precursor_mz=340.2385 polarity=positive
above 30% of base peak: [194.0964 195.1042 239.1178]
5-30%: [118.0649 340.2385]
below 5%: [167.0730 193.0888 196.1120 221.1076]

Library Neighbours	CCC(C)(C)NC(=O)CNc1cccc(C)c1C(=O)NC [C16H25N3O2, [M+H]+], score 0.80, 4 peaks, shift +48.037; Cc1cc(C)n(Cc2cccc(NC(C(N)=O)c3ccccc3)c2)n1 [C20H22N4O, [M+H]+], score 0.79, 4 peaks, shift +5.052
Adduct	[M+H]+
Formula	C21H29N3O
Fragments	239.1178 C15H15N2O+, 195.1042 C14H13N+, 194.0964 C14H12N+, 118.0649 C8H8N+
Class	Pyridines and derivatives / Pheniramines
Smiles	CC(C)N(CCC(C(N)=O)(c1ccccc1)c1ccccn1)C(C)C
Name	disopyramide
Instrument	Orbitrap ID-X
Collision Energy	merged NCE 20/30/60
